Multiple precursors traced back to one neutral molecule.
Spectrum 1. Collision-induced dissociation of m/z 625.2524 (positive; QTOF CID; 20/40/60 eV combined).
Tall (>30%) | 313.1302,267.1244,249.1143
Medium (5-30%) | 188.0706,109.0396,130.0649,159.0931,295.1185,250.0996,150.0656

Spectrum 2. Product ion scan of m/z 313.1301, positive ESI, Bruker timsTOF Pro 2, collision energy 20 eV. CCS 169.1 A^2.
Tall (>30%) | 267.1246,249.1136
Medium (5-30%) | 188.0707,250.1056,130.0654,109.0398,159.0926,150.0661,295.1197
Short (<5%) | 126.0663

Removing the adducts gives 312.1226 from 625.2524 as [2M+H]+; 312.1228 from 313.1301 as [M+H]+.
1. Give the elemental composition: C16H16N4O3
2. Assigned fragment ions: from the [M+H]+ precursor, 267.1246 C15H15N4O+; 249.1136 C15H13N4+; 188.0707 C11H10NO2+; 130.0654 C9H8N+; 109.0398 C5H5N2O+
3. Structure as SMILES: Cc1cc(C(=O)NC(Cc2c[nH]c3ccccc23)C(=O)O)n[nH]1
4. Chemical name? 3-(1H-indol-3-yl)-2-[(5-methyl-1H-pyrazol-3-yl)formamido]propanoic acid
